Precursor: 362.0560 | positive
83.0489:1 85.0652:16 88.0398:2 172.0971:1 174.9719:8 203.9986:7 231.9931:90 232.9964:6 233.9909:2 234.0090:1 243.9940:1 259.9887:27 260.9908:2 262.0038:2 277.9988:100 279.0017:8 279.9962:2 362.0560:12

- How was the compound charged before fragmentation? [M+H]+
- Formula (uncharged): C15H17Cl2NO5
- Which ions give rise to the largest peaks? 277.9988 C10H10Cl2NO4+, 259.9887 C10H8Cl2NO3+, 231.9931 C9H8Cl2NO2+
- What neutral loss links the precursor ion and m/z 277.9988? C5H8O
- Chemical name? 2-[2-(2,4-dichlorophenoxy)-N-(oxan-4-yl)acetamido]acetic acid
- Molecular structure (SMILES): C1COCCC1N(CC(=O)O)C(=O)COc1ccc(Cl)cc1Cl
- Which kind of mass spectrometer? Bruker timsTOF Pro 2
- Which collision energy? 20 eV
- CCS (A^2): 182.6
